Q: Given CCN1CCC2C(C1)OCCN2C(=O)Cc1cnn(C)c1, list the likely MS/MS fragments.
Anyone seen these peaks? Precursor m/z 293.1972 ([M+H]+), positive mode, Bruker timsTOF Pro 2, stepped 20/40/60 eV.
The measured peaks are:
m/z 80.0499 23 C5H6N+, 82.0651 43 C5H8N+, 84.0808 22 C5H10N+, 95.0606 443 C5H7N2+, 98.0967 49 C6H12N+, 100.0762 26 C5H10NO+, 108.0814 27 C7H10N+, 110.0969 191 C7H12N+, 112.1123 20 C7H14N+, 114.0917 50 C6H12NO+, 123.0559 40 C6H7N2O+, 166.0980 88 C8H12N3O+, 171.1501 99 C9H19N2O+, 293.1979 1000 C15H25N4O2+
Ion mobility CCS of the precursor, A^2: 171.3
